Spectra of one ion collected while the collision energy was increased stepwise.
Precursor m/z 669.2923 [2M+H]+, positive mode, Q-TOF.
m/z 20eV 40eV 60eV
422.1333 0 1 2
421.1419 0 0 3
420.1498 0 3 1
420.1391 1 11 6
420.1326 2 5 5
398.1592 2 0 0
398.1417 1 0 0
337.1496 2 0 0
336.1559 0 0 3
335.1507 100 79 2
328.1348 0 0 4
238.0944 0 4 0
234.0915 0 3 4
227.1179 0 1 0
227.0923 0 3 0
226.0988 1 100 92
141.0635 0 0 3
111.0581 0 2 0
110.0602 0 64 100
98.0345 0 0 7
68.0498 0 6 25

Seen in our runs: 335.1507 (C19H19N4O2+) tops the low-energy scan, 110.0602 (C6H8NO+) tops the high-energy scan.
Fragments: 335.1507 C19H19N4O2+, 226.0988 C13H12N3O+, 110.0602 C6H8NO+, 68.0498 C4H6N+
Formula: C19H18N4O2
Name: N-[(3,5-dimethyl-1,2-oxazol-4-yl)methyl]-5-[(naphthalen-2-yl)methyl]-1,3,4-oxadiazol-2-amine
Smiles: Cc1noc(C)c1CNc1nnc(Cc2ccc3ccccc3c2)o1
